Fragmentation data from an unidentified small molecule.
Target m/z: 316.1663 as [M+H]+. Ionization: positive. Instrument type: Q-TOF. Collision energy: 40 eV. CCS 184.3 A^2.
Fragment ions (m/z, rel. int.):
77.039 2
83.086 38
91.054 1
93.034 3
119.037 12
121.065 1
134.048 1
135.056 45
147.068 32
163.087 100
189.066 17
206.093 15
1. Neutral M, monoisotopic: 315.1583
2. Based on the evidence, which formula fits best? C17H21N3O3
3. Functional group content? amide; benzene ring
4. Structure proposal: CCOc1ccc(-c2nnc(NC(=O)C3CCCCC3)o2)cc1
